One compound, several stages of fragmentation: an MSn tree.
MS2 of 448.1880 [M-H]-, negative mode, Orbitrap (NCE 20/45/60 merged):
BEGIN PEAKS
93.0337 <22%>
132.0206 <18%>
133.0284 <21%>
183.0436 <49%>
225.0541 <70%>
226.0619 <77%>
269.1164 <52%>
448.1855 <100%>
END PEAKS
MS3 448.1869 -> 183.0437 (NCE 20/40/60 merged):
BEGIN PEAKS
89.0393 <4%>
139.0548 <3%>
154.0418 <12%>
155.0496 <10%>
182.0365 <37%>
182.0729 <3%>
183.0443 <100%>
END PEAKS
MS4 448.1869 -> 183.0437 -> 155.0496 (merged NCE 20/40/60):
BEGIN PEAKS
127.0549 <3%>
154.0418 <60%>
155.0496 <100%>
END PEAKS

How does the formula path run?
C25H26N3O5- -(C15H21O4)-> C10H5N3O- -(CO)-> C9H5N3-
formula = C25H27N3O5
smiles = CCCOc1ccc(C(O)=C2C(=O)C(=O)N(CCCn3ccnc3)C2c2ccc(C)o2)cc1
